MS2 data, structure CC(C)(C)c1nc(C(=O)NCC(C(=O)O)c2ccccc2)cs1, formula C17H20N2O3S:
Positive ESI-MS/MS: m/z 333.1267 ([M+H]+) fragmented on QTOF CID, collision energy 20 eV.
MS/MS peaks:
BIG PEAKS (30-100%): 197.0746 [C9H13N2OS+] 315.1167 [C17H19N2O2S+] 287.1217 [C16H19N2OS+] | MID-SIZE PEAKS (5-30%): 103.0546 [C8H7+] 168.0481 [C8H10NOS+] 333.1271 [C17H21N2O3S+] 131.0496 [C9H7O+] | SMALL PEAKS (0-5%): 186.0588 185.0751 [C8H13N2OS+]
CCS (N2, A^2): 179.6
